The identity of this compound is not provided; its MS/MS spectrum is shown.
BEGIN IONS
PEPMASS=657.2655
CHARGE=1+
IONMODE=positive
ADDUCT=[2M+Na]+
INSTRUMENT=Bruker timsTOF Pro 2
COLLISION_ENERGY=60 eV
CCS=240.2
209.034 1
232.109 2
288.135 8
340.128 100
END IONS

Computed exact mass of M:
317.1376
Assign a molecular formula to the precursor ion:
C32H38N6NaO8+
Which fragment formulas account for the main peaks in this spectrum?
340.128 C16H19N3NaO4+; 288.135 C15H18N3O3+
Composition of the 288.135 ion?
C15H18N3O3+
Molecular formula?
C16H19N3O4
double_bond_equivalents:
9
Detected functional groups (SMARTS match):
amide, methoxy, benzene ring, morpholine
Canonical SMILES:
COCC1COCCN1C(=O)Cn1ncc2ccccc2c1=O
